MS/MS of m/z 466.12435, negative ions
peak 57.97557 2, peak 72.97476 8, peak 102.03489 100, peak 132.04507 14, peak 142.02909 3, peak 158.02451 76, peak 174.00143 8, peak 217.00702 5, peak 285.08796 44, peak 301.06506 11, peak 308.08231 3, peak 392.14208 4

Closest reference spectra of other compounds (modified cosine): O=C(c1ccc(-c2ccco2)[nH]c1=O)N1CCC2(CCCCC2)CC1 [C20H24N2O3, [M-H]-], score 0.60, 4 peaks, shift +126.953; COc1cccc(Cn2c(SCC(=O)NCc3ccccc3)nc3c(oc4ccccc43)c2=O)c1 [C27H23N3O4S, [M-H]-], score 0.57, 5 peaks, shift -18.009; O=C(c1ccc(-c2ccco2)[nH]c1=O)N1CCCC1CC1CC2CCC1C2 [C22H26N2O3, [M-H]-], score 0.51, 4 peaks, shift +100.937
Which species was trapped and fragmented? [M-H]-
Neutral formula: C24H22FN3O4S
Give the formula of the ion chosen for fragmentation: C24H21FN3O4S-
In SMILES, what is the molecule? O=C(CSc1nc2c(oc3ccccc32)c(=O)n1CC1CCCO1)NCc1ccc(F)cc1
Instrument: Orbitrap ID-X, MSn scans merged into one pseudo-MS2
Which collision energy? merged NCE 20/30/40/60
